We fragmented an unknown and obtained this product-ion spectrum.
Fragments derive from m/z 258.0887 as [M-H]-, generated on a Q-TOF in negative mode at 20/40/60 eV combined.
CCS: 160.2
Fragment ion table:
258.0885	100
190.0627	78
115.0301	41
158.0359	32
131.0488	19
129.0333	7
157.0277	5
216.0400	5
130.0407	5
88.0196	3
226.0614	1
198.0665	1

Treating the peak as [M-H]- leaves a neutral of 258.0887 + 1.0073 = 259.0960 Da.
Q: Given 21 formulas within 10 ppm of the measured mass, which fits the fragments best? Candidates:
C13H13N3O3 +1.1 ppm, 100%
C11H15F2N3S +1.9 ppm, 80%
C6H19ClN5O2P -2.0 ppm, 92%
C7H14N7O2P +5.1 ppm, 100%
C11H18NO4P -5.3 ppm, 94%
Result: C13H13N3O3 (+1.1 ppm, RDBE 9). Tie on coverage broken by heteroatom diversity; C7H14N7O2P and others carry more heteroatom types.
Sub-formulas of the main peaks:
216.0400 C10H6N3O3-, loss of C3H6
190.0627 C9H8N3O2-, loss of C4H4O
158.0359 C8H4N3O-, loss of C5H8O2
130.0407 C7H4N3-, loss of C6H8O3
115.0301 C7H3N2-, loss of C6H9NO3
Candidate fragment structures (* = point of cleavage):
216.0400 *C(=O)Nc1nc2c(C(=O)OC)cccc2[nH]1
190.0627 *Nc1nc2c(C(=O)OC)cccc2[nH]1
130.0407 *Nc1nc2c(*)cccc2[nH]1
115.0301 *c1nc2c(*)cccc2[nH]1
Formula C13H13N3O3 - structure c12cccc(C(=O)OC)c1nc(NC(=O)C1CC1)[nH]2.
